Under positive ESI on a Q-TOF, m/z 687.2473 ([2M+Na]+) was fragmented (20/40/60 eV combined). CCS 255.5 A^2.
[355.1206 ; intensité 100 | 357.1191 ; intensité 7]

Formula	C16H20N4O2S
Precursor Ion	C32H40N8NaO4S2+
Smiles	CCc1ccc(S(=O)(=O)Nc2ccn(CCC#N)n2)cc1CC
